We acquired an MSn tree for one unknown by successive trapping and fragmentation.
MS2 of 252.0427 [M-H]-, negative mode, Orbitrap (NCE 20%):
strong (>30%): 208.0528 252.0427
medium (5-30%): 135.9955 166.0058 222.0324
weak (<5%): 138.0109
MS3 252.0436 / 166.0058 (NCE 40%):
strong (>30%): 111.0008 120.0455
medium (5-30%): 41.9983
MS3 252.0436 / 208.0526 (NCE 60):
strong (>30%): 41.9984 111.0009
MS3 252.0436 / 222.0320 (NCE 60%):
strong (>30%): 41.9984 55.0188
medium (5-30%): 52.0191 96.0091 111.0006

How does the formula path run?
C12H11ClNO3-, minus C4H6O2 gives C8H5ClNO-
C12H11ClNO3-, minus CO2 gives C11H11ClNO-
C12H11ClNO3-, minus CH2O gives C11H9ClNO2-
FORMULA	C12H12ClNO3
NAME	1-(4-chlorobenzyl)-5-oxopyrrolidine-3-carboxylic acid
SMILES	O=C(O)C1CC(=O)N(Cc2ccc(Cl)cc2)C1
